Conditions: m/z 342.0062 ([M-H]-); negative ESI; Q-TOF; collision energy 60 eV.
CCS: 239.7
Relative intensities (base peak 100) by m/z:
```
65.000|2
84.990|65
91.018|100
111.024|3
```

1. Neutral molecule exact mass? 343.0138
2. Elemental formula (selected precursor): C11H8F4NO5S-
3. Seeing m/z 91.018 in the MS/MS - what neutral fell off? C5H5F4NO4S
4. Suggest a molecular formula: C11H9F4NO5S
5. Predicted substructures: carboxylic acid; sulfonamide; benzene ring; trifluoromethyl; aryl fluoride
6. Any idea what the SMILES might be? Fc1cccc(OC(F)(F)F)c1S(=O)(=O)N1CCC1C(=O)O
7. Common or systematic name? (2S)-1-[2-fluoro-6-(trifluoromethoxy)benzenesulfonyl]azetidine-2-carboxylic acid
